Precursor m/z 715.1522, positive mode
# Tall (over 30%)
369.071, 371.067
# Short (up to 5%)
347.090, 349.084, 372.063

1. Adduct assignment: [2M+Na]+
2. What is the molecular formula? C14H14ClF3N4O
3. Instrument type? Bruker timsTOF Pro 2
4. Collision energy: 40 eV
5. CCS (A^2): 241.3
